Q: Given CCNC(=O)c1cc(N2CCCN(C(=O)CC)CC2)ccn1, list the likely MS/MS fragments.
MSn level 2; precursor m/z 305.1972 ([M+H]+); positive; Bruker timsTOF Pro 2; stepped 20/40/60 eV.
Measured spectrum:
| m/z | rel. int. |
|---|---|
| 305.197 | 100 |
| 287.186 | 4 |
| 259.156 | 6 |
| 249.171 | 11 |
| 232.146 | 9 |
| 231.161 | 3 |
| 204.123 | 4 |
| 203.129 | 14 |
| 192.113 | 3 |
| 176.119 | 11 |
| 176.084 | 5 |
| 175.087 | 9 |
| 160.087 | 3 |
| 149.071 | 3 |
| 148.088 | 4 |
| 147.092 | 5 |
| 146.074 | 6 |
| 133.076 | 6 |
| 132.062 | 5 |
| 84.080 | 4 |
